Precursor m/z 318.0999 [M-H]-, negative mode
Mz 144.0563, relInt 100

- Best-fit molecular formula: C17H13N5O2
- Identify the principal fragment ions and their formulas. 144.0563 C8H6N3-
- Class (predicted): Naphthyridines
- Please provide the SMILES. Cc1nc2ccc(NC(=O)Nc3ccnc4cccnc34)cc2o1
- Instrument: Orbitrap ID-X
- CE: NCE 20%
